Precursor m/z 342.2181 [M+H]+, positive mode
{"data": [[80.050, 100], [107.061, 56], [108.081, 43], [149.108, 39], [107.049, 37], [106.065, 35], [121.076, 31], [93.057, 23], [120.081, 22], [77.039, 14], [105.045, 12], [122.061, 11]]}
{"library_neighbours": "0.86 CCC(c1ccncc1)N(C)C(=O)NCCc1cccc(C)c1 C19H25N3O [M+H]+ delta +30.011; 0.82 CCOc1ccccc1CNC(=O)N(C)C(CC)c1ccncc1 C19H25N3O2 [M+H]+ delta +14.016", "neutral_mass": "341.2103", "formula": "C20H27N3O2", "precursor_ion": "C20H28N3O2+", "diagnostic_ions": "77.039 = phenyl", "smiles": "CCC(c1ccncc1)N(C)C(=O)NCc1cccc(OC(C)C)c1", "instrument": "Bruker timsTOF Pro 2", "collision_energy": "60 eV", "ccs": "178.2"}
